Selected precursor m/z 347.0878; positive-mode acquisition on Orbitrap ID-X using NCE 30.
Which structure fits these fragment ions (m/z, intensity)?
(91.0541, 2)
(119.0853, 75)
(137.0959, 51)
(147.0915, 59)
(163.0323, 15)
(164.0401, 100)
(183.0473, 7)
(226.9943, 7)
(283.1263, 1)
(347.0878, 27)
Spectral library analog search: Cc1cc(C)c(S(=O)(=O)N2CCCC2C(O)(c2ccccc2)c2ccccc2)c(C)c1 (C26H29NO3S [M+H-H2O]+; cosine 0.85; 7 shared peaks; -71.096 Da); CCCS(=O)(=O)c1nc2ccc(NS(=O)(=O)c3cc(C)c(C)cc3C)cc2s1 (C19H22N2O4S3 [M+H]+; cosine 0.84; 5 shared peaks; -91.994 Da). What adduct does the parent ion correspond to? [M+H]+. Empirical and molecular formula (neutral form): C17H18N2O2S2. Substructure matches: sulfonamide, benzene ring, thiazole. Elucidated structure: Cc1cc(C)c(S(=O)(=O)Nc2nc3c(C)cccc3s2)c(C)c1.
